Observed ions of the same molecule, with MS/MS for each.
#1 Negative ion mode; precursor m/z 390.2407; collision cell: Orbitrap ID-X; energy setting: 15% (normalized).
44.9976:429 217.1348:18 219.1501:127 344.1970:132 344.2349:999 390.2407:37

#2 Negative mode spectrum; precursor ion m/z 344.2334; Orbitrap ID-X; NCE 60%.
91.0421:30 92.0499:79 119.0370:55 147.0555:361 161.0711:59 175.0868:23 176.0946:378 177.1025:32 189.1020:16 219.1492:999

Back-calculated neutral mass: 345.2425 from 390.2407 as [M+HCOO]-; 345.2407 from 344.2334 as [M-H]-.
formula: C20H31N3O2
fragments: from the [M+HCOO]- precursor, 344.2349 C20H30N3O2-, 219.1501 C13H19N2O-
name: 4-{[(cyclohexylamino)carbonyl]amino}-N,N-dipropylbenzamide
smiles: CCCN(CCC)C(=O)c1ccc(NC(=O)NC2CCCCC2)cc1
